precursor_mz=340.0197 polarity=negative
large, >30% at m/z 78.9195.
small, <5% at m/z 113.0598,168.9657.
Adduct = [M-H]-
Neutral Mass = 341.0263
Formula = C14H16BrNO4
Diagnostic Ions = 78.9195 = bromide
Rdbe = 7
Smiles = O=C(O)CN(Cc1cccc(Br)c1)C(=O)C1CCCO1
Name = 2-{N-[(3-bromophenyl)methyl]-1-(oxolan-2-yl)formamido}acetic acid
Instrument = Bruker timsTOF Pro 2
Collision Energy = 40 eV
Ccs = 174.9
